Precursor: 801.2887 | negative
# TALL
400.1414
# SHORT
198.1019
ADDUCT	[2M-H]-
FORMULA	C22H19N5O3
FRAGMENTS	400.1414 C22H18N5O3-
SMILES	O=C1NC(=O)c2cc(C(=O)N3CCC(c4nc(-c5ccccc5)n[nH]4)CC3)ccc21
INSTRUMENT	Bruker timsTOF Pro 2
COLLISION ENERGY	stepped 20/40/60 eV
CCS	286.9
